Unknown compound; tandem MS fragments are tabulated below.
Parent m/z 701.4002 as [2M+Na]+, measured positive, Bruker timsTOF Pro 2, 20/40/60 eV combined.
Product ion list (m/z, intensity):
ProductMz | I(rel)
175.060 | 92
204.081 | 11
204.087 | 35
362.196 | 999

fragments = 362.196 C19H25N5NaO+; 204.087 C9H10N5O+; 175.060 C6H8N4NaO+
formula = C19H25N5O
rdbe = 10
smiles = CC(NC(=O)N1CC2CCCCC21c1ccccc1)c1nncn1C
name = N-[1-(4-methyl-4H-1,2,4-triazol-3-yl)ethyl]-6-phenyl-7-azabicyclo[4.2.0]octane-7-carboxamide
